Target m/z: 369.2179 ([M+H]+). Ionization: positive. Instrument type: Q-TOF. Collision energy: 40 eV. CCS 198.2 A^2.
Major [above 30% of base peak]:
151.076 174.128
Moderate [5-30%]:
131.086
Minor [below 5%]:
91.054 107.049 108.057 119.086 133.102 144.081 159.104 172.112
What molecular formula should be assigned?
C22H28N2O3
Write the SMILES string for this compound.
c1cc(CNC(=O)C(C)N2CCc3cc(C)ccc3C2)cc(OC)c1OC
Name:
N-[(3,4-dimethoxyphenyl)methyl]-2-(6-methyl-1,2,3,4-tetrahydroisoquinolin-2-yl)propanamide
